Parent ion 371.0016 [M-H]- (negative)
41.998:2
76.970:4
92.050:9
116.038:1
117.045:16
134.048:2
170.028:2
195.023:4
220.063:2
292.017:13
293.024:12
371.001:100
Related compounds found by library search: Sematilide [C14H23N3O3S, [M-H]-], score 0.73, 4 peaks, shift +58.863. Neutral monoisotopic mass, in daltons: 372.0102. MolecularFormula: C15H14Cl2N2O3S. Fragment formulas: 293.024 C14H11Cl2N2O-; 292.017 C14H10Cl2N2O-; 117.045 C7H5N2-. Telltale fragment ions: 41.998 = cyanate. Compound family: Benzene and substituted derivatives / Benzoic acids and derivatives. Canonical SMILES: CS(=O)(=O)Nc1ccc(C(=O)NCc2ccc(Cl)cc2Cl)cc1. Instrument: Orbitrap ID-X. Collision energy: NCE 20/45/60 merged.
